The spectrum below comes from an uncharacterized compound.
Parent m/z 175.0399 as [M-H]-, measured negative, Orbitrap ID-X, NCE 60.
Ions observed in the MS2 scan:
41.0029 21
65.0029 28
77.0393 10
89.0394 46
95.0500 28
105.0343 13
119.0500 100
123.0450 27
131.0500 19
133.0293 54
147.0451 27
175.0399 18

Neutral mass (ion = [M-H]-): 175.0399 + 1.0073 = 176.0472 Da.
3 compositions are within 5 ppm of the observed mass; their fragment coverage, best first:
C10H8O3 -1.0 ppm, 100%
C8H10F2S +0.3 ppm, 15%
C5H9ClN4O +3.9 ppm, 13%
m/z 119.0500: C8H7O- (C10H8O3); unassigned (C8H10F2S).
Formula C10H8O3 matches the most product ion signal (-1.0 ppm, 7 rings plus double bonds).
Observed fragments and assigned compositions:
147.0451 C9H7O2-, loss of carbon monoxide (CO)
133.0293 C8H5O2-, loss of C2H2O
131.0500 C9H7O-, loss of CO2
119.0500 C8H7O-, loss of C2O2
Everything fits 4-methylumbelliferone, C10H8O3, SMILES Cc1cc(=O)oc2cc(O)ccc12.
Other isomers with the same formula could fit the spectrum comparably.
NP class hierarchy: Shikimates and Phenylpropanoids; Coumarins; Simple coumarins
